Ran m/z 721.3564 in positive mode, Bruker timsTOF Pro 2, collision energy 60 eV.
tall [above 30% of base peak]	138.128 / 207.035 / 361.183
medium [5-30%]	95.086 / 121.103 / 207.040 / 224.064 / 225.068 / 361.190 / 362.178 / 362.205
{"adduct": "[2M+H]+", "neutral_mass": "360.1762", "formula": "C19H22F2N4O", "fragments": "138.128 C9H16N+; 95.086 C7H11+", "name": "N-(decahydroisoquinolin-6-yl)-1-(2,4-difluorophenyl)-1H-pyrazole-3-carboxamide", "smiles": "O=C(NC1CCC2CNCCC2C1)c1ccn(-c2ccc(F)cc2F)n1"}
